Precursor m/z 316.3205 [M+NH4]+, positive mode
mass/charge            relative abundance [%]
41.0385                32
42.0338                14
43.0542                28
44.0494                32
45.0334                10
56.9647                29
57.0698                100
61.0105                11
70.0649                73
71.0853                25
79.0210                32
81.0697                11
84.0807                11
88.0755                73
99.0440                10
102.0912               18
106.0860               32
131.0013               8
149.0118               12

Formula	C19H38O2
Diagnostic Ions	57.0698 = butyl cation
Class	Fatty acids and conjugates
Np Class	Fatty acids > Fatty Acids and Conjugates > Unsaturated fatty acids
Smiles	CCCCCCCCCCCCCCCCCCC(=O)O
Name	Nonadecanoic acid
Reported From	Allium sativum, Allium cepa
Instrument	Orbitrap ID-X
Collision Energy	NCE 60%
